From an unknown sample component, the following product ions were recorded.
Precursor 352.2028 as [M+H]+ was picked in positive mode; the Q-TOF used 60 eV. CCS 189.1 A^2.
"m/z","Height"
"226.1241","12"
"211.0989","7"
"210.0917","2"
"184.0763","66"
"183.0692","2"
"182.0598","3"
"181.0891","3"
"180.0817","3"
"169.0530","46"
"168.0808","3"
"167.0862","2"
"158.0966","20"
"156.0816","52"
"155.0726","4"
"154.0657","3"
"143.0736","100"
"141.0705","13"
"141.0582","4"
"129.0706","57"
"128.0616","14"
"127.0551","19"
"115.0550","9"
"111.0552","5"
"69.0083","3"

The [M+H]+ assignment implies a neutral mass of 352.2028 - 1.0073 = 351.1955 Da.
The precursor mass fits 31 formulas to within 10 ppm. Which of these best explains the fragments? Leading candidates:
C21H25N3O2 +2.4 ppm, 100%
C16H26ClN7 +4.8 ppm, 94%
C14H22FN9O +6.8 ppm, 97%
C16H23F2N7 -7.9 ppm, 87%
Candidate C21H25N3O2 preferred (+2.4 ppm, RDBE 11); candidates such as C14H22FN9O achieve the same coverage only with more heteroatom kinds.
The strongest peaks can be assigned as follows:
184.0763 C12H10NO+, loss of C9H16N2O
169.0530 C11H7NO+, loss of C10H19N2O
158.0966 C11H12N+, loss of C10H14N2O2
156.0816 C11H10N+, loss of C10H16N2O2
143.0736 C10H9N+, loss of C11H17N2O2
129.0706 C10H9+, loss of C11H17N3O2
127.0551 C10H7+, loss of C11H19N3O2
Explained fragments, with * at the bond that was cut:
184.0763 *C(=O)N(C)c1cccc2ccccc12
169.0530 *C(=O)N(*)c1cccc2ccccc12
158.0966 *N(C)c1cccc2ccccc12
156.0816 *N(C)c1cccc2ccccc12
Best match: CN(C(=O)CCCc1nc(C(C)(C)C)no1)c1cccc2ccccc12 [C21H25N3O2]
